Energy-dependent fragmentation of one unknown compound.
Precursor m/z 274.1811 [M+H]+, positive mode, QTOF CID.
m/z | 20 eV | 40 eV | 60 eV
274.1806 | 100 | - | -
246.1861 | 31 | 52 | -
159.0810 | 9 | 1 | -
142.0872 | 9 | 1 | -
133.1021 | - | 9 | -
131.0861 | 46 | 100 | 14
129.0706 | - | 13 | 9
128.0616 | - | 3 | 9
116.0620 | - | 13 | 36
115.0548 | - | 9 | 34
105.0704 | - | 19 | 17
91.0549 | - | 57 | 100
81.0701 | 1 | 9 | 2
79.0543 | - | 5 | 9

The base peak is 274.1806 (C17H24NO2+) when the collision energy is low and 91.0549 (C7H7+) when it is high.
Fragments: 246.1861 C16H24NO+; 131.0861 C10H11+; 129.0706 C10H9+; 116.0620 C9H8+; 115.0548 C9H7+; 105.0704 C8H9+; 91.0549 C7H7+
Formula: C17H23NO2
Name: [(3S,4S)-4-methyl-1-[1-(2-methylphenyl)cyclopropanecarbonyl]pyrrolidin-3-yl]methanol
Smiles: Cc1ccccc1C1(C(=O)N2CC(C)C(CO)C2)CC1
